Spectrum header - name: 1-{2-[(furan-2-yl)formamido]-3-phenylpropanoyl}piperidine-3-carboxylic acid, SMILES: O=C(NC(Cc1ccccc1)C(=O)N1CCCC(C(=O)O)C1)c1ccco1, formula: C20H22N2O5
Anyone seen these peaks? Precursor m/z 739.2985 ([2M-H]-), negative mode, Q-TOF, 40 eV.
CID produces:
110.0248 35 C5H4NO2-
128.0706 85 C6H10NO2-
214.1229 46 C14H16NO-
240.0656 78 C14H10NO3-
325.1568 73 C19H21N2O3-
369.1442 999 C20H21N2O5-
CCS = 264.2
